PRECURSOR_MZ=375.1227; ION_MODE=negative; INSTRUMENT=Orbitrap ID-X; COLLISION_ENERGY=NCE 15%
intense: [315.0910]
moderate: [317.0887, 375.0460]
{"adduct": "[M+Cl]-", "candidate_formulas": "C18H20N4O3 (-0.7 ppm), C11H20N10OS (-2.7 ppm), C11H26ClN6O2P (-3.1 ppm), C12H26Cl2N6O (-3.6 ppm), C11H17FN10O2 (+3.8 ppm); 25 CHNOPSFCl formulas within 5 ppm", "formula": "C18H20N4O3", "precursor_ion": "C18H20ClN4O3-", "smiles": "CCn1cccc1-c1noc(CNC(=O)Cc2ccc(OC)cc2)n1"}
